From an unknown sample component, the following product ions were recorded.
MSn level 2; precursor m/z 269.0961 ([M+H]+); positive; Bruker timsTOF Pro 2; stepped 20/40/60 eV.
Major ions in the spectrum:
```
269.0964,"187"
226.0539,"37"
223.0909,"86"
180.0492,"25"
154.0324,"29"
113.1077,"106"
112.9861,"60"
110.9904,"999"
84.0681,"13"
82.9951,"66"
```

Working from [M+H]+: M = 269.0961 - 1.0073 = 268.0888 Da.
Against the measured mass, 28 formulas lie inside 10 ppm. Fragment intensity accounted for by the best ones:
C12H16N2O3S +2.5 ppm, 93%
C10H18F2N2S2 +3.3 ppm, 15%
C10H13FN6S -6.8 ppm, 16%
Selected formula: C12H16N2O3S (error +2.5 ppm, RDBE 6).
Main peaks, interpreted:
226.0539 C10H12NO3S+, loss of C2H5N
223.0909 C11H15N2OS+, loss of formic acid (or H2O + CO) (CH2O2)
113.1077 C6H13N2+, loss of C6H4O3S
110.9904 C5H3OS+, loss of C7H14N2O2
82.9951 C4H3S+, loss of C8H14N2O3
Substructure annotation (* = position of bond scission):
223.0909 *C(C)N1CCN(C(=O)c2cccs2)CC1
113.1077 *C(C)N1CCN(*)CC1
110.9904 *C(=O)c1cccs1
82.9951 *c1cccs1
Compound: 2-[4-(thiophene-2-carbonyl)piperazin-1-yl]propanoic acid. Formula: C12H16N2O3S. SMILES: CC(C(=O)O)N1CCN(C(=O)c2cccs2)CC1.
